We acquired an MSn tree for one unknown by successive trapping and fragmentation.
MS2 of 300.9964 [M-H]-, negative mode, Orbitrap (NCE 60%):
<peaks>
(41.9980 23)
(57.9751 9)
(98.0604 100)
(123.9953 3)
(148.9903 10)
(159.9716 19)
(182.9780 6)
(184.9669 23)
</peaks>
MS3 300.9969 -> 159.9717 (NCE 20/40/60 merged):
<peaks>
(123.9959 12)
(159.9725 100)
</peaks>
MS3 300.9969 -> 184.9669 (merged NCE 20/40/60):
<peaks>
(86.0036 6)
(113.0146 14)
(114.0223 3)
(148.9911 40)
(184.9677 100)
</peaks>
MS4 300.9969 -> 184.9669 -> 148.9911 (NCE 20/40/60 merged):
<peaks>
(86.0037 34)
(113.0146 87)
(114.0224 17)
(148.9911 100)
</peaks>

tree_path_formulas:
C12H11Cl2N2OS- -(C6H7NOS)-> C6H4Cl2N-
{"formula": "C12H12Cl2N2OS", "smiles": "O=C(NC(=S)Nc1ccc(Cl)cc1Cl)C1CCC1"}
